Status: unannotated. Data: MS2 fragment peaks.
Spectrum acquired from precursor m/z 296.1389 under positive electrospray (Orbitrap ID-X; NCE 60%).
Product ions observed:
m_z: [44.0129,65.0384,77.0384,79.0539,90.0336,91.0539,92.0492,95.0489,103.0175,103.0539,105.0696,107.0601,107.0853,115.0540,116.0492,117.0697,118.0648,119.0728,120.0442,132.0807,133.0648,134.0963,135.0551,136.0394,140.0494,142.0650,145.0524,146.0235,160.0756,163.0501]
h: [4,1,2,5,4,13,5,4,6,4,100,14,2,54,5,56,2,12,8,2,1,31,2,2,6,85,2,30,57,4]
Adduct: [M+H]+
Formula: C17H17N3O2
Smiles: NC(=O)c1ccc(NC(=O)N2CCc3ccccc3C2)cc1
